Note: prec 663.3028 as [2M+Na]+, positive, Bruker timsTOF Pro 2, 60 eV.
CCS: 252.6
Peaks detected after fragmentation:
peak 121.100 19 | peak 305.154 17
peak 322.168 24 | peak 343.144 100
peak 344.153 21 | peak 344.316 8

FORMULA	C17H24N2O2S
PRECURSOR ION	C34H48N4NaO4S2+
GROUPS	amide, thiazole
SMILES	C1(CCNC(=O)c2cnc(CC3CC3)s2)CCC2(CCC2)O1
